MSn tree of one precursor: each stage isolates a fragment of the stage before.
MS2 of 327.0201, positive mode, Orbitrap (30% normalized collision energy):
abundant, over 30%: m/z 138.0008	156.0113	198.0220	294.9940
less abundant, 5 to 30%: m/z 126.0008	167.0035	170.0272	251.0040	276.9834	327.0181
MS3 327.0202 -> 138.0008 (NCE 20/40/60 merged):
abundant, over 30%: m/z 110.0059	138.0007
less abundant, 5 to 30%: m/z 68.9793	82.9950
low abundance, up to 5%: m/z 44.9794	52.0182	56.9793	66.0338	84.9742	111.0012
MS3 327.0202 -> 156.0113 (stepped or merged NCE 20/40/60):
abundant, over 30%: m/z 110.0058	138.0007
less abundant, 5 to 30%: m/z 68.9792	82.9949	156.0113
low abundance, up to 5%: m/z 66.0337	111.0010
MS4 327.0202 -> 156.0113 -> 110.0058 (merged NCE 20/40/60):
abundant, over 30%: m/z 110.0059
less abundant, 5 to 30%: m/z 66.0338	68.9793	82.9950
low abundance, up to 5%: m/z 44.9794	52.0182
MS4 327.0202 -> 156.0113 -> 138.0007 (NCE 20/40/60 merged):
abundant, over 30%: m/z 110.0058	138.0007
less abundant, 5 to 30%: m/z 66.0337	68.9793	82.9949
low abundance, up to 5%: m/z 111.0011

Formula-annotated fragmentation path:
C13H12ClN2O4S+ -(C7H8ClNO3)-> C6H4NOS+
C13H12ClN2O4S+ -(C7H6ClNO2)-> C6H6NO2S+ -(CH2O2)-> C5H4NS+
C13H12ClN2O4S+ -(C7H6ClNO2)-> C6H6NO2S+ -(H2O)-> C6H4NOS+
Adduct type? [M+H]+. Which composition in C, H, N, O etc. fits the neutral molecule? C13H11ClN2O4S. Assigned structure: COC(=O)c1sccc1NC(=O)COc1cncc(Cl)c1.
